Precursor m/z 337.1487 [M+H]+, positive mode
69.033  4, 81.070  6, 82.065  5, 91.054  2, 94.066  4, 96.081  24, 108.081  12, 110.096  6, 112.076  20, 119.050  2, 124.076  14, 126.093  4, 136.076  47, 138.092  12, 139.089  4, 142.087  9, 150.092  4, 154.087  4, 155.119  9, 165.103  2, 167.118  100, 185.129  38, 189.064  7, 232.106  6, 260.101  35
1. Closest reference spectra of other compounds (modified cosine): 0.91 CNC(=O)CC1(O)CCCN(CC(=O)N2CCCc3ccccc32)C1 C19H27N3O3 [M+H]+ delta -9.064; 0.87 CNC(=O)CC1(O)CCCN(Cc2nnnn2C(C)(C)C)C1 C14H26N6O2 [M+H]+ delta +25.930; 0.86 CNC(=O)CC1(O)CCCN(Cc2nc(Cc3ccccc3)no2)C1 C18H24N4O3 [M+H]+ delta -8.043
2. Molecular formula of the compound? C13H19F3N4O3
3. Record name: 2-(3-hydroxy-1-{[3-(2,2,2-trifluoroethyl)-1,2,4-oxadiazol-5-yl]methyl}piperidin-3-yl)-N-methylacetamide
4. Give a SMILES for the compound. CNC(=O)CC1(O)CCCN(Cc2nc(CC(F)(F)F)no2)C1
5. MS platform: Bruker timsTOF Pro 2
6. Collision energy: 40 eV
7. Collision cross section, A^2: 170.1
